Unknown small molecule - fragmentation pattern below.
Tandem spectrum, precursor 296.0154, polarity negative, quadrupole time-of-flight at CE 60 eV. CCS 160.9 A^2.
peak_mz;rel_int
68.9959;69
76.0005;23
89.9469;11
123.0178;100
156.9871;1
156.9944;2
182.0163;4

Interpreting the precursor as [M-H]- gives M = 296.0154 + 1.0073, i.e. 297.0227 Da.
Mass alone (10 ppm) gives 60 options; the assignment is C9H10F3N3OS2, error +3.2 ppm, RDBE 5.
Subformula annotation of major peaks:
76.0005 C2F2N-, loss of C7H9FN2OS2
68.9959 CF3-, loss of C8H9N3OS2
Substructure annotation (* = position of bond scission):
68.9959 *C(F)(F)F
Which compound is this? 2-[(5-cyclopropyl-1,3,4-thiadiazol-2-yl)sulfanyl]-N-(2,2,2-trifluoroethyl)acetamide, C9H10F3N3OS2, SMILES O=C(CSc1nnc(C2CC2)s1)NCC(F)(F)F.
